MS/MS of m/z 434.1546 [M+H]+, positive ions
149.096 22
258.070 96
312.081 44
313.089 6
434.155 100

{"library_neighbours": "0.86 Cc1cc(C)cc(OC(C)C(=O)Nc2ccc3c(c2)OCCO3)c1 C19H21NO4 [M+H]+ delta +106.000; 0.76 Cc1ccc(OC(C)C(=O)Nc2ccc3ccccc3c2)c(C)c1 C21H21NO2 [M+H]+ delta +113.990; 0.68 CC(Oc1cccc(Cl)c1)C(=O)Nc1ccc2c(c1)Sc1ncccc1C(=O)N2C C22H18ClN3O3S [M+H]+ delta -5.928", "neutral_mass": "433.1460", "formula": "C24H23N3O3S", "smiles": "Cc1ccc(C)c(OC(C)C(=O)Nc2ccc(-c3csc4nc(C)cc(=O)n34)cc2)c1", "instrument": "Orbitrap ID-X", "collision_energy": "NCE 20%"}
